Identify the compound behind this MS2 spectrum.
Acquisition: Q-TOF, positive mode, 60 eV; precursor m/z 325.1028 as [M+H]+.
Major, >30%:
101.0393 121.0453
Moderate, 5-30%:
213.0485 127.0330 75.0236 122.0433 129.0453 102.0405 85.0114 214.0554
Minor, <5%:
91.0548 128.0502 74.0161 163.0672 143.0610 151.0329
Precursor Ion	C15H18FN2O3S+
Formula	C15H17FN2O3S
Groups	amide; alcohol; methoxy; benzene ring; thiazole; aryl fluoride
Smiles	COC(C)(C(=O)Nc1nc(CCO)cs1)c1ccccc1F
